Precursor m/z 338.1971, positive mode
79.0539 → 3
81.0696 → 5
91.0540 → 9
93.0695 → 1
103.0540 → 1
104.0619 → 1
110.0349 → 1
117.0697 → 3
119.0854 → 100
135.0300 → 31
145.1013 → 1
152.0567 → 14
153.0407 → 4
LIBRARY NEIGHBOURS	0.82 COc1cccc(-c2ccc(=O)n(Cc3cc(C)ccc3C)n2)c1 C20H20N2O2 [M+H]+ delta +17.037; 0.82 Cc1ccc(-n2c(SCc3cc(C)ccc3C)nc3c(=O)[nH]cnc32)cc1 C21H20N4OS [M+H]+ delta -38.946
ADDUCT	[M+H]+
FORMULA	C19H23N5O
FRAGMENTS	152.0567 C5H6N5O+; 135.0300 C5H3N4O+; 119.0854 C9H11+; 91.0540 C7H7+; 81.0696 C6H9+
RDBE	11
NAME	6-({[1-(2,4-dimethylphenyl)cyclopentyl]methyl}amino)-1H,4H,7H-pyrazolo[3,4-d]pyrimidin-4-one
SMILES	Cc1ccc(C2(CNc3nc4[nH]ncc4c(=O)[nH]3)CCCC2)c(C)c1
INSTRUMENT	Orbitrap ID-X
COLLISION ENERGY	NCE 60
